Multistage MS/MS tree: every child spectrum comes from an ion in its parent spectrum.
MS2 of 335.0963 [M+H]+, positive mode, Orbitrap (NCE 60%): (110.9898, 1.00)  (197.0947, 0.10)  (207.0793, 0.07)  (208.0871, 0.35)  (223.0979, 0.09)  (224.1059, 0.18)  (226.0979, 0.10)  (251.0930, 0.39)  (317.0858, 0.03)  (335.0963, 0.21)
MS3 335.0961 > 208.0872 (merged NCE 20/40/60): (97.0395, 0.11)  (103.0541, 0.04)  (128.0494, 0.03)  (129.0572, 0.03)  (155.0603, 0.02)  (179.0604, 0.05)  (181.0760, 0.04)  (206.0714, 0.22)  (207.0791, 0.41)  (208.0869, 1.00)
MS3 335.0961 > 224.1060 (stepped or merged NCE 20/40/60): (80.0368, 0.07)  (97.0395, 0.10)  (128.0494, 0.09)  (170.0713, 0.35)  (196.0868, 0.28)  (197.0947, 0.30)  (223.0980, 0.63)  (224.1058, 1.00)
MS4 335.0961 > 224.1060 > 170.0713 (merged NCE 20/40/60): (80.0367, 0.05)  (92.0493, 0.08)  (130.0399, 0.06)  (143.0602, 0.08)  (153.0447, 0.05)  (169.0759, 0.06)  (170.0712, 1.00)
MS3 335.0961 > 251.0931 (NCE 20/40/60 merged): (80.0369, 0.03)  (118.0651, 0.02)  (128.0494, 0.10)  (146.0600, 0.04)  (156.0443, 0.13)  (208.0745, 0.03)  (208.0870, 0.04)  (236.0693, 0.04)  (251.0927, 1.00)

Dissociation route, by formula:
C18H15N4OS+ -(C5H5NOS)-> C13H10N3+
C18H15N4OS+ -(C4H4S)-> C14H11N4O+
What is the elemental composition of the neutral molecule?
C18H14N4OS
What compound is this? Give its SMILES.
c1ccsc1C(=O)Nc1cccc(-c2nc3ncccn3c2C)c1
